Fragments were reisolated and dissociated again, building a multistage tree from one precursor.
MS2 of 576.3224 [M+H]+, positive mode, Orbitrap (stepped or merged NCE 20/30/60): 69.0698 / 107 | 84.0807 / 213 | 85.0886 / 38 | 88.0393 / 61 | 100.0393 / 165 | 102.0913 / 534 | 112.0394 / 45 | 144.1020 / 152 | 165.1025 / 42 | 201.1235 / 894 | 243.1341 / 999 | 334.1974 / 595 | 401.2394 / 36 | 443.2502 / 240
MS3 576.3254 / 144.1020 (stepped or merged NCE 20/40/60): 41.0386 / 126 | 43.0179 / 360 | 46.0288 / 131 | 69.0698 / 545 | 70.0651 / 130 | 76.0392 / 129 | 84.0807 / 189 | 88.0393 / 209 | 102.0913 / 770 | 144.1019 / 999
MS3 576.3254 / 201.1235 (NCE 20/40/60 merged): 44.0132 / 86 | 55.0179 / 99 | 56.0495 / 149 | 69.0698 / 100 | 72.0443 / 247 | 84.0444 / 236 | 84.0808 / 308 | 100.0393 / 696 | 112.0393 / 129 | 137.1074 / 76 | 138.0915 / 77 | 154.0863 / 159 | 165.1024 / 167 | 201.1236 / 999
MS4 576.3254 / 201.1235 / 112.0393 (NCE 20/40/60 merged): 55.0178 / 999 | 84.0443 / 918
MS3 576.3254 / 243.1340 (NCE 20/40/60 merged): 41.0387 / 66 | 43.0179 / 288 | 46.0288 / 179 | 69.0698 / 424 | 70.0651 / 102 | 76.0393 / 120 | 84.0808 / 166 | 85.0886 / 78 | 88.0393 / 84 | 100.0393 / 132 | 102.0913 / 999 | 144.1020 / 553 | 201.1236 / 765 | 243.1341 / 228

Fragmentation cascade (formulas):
C25H46N5O10+, minus C18H32N4O8 gives C7H14NO2+
C25H46N5O10+, minus C16H29N3O7 gives C9H17N2O3+, minus C4H11NO gives C5H6NO2+
C25H46N5O10+, minus C14H27N3O6 gives C11H19N2O4+
Formula: C25H45N5O10
Class: Fatty amides
Smiles: CC(=O)N(O)CCCCCNC(=O)CCC(=O)N(O)CCCCCNC(=O)CCC(=O)N(O)CCCCC(=O)O
Name: MFO-1
